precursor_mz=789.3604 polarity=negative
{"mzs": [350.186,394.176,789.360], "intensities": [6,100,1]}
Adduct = [2M-H]-
Formula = C22H25N3O4
Precursor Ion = C44H49N6O8-
Fragments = 394.176 C22H24N3O4-, 350.186 C21H24N3O2-
Groups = carboxylic acid, amide, benzene ring, pyridine
Smiles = c1cc(C(=O)N(C)c2ccc(CNC(=O)C3CCC(C(=O)O)CC3)cc2)ccn1
Instrument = Bruker timsTOF Pro 2
Collision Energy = stepped 20/40/60 eV
Ccs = 273.3
